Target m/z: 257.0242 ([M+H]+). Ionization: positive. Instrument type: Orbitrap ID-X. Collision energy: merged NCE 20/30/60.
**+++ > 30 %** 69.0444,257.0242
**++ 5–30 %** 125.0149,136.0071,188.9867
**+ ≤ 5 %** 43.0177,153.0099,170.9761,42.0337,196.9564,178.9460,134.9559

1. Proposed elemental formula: C11H10Cl2N2O
2. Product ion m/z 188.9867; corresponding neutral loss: C3H4N2
3. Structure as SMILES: OC(Cn1ccnc1)c1ccc(Cl)cc1Cl
